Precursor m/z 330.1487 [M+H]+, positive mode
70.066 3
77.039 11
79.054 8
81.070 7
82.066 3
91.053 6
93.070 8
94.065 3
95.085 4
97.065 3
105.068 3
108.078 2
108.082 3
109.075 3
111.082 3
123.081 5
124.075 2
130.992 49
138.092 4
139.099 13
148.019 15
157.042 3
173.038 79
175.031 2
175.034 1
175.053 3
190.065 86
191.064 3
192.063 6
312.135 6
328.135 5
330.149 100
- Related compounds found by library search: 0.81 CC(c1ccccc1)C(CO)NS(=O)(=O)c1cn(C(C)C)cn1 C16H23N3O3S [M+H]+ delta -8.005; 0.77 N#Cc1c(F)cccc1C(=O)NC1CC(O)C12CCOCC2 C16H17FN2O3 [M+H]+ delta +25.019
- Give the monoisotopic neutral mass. 329.1409
- Predicted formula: C14H23N3O4S
- Major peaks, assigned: 173.038 C6H9N2O2S+; 139.099 C8H13NO+; 130.992 C3H3N2O2S+
- Resolved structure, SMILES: CC(C)n1cnc(S(=O)(=O)NC2CC(O)C23CCOCC3)c1
- Library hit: N-[(1R,3R)-3-hydroxy-7-oxaspiro[3.5]nonan-1-yl]-1-(propan-2-yl)-1H-imidazole-4-sulfonamide
- Instrument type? Bruker timsTOF Pro 2
- CE: 20/40/60 eV combined
- Collision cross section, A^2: 176.0
